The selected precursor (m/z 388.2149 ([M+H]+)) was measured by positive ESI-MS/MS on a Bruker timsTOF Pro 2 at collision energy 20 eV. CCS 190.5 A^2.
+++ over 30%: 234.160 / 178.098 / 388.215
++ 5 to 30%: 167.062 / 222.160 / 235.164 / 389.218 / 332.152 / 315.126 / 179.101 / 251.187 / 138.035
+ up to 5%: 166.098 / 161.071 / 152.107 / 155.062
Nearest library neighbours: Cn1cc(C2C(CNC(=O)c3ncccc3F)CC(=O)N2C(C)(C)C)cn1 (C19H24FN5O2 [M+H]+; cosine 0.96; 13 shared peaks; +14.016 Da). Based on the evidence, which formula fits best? C20H26FN5O2. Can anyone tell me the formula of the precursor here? C20H27FN5O2+. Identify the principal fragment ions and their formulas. 332.152 C16H19FN5O2+, 315.126 C16H16FN4O2+, 251.187 C13H23N4O+, 234.160 C13H20N3O+, 222.160 C12H20N3O+, 178.098 C9H12N3O+, 167.062 C8H8FN2O+, 138.035 C7H5FNO+. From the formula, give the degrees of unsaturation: 10. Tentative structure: Cn1cc(C2C(CNC(=O)Cc3ccc(F)cn3)CC(=O)N2C(C)(C)C)cn1.
